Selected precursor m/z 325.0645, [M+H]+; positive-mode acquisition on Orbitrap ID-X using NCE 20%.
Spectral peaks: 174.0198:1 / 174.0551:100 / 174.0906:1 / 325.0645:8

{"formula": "C17H12N2O3S", "fragments": "174.0551 C10H8NO2+", "smiles": "O=C1c2ccccc2C(=O)N1CCSc1nc2ccccc2o1"}
